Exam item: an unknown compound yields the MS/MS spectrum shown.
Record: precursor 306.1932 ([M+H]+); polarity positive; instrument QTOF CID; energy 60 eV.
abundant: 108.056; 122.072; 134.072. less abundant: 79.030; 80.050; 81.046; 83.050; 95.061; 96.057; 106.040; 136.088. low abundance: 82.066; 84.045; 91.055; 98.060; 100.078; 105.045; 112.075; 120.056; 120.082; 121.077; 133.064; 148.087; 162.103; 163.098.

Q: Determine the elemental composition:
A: C15H23N5O2
Q: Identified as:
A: 1-[(2R,5S)-5-[4-(pyrimidin-2-yl)-1,4-diazepane-1-carbonyl]oxolan-2-yl]methanamine
Q: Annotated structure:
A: C1(C(=O)N2CCCN(c3ncccn3)CC2)CCC(CN)O1
